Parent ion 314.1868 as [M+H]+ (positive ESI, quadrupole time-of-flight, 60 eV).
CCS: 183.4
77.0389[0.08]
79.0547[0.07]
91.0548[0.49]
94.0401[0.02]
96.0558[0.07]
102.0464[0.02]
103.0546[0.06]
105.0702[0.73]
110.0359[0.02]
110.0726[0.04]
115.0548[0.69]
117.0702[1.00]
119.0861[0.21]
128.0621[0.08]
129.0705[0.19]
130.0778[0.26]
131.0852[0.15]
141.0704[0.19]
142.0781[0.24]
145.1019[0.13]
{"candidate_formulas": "C18H23N3O2 (+1.6 ppm), C16H28NO3P (-3.7 ppm), C13H29FNO4P (-7.3 ppm), C13H21F2N7 (-10.0 ppm); 26 CHNOPSFCl formulas within 10 ppm", "formula": "C18H23N3O2", "fragments": "142.0781 C11H10+; 130.0778 C10H10+; 129.0705 C10H9+; 119.0861 C9H11+; 117.0702 C9H9+; 115.0548 C9H7+; 105.0702 C8H9+; 91.0548 C7H7+", "smiles": "CCn1cc(NC(=O)C2(c3ccc(C)cc3)CCOCC2)cn1"}
